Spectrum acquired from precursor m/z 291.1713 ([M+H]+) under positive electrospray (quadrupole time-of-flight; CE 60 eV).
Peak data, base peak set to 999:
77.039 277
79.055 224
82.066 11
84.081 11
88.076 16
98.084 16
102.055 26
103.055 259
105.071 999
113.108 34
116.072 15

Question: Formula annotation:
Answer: C16H22N2O3
Question: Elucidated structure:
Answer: CC(C(=O)N1CCCN(CC(=O)O)CC1)c1ccccc1
Question: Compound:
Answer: 2-[4-(2-phenylpropanoyl)-1,4-diazepan-1-yl]acetic acid
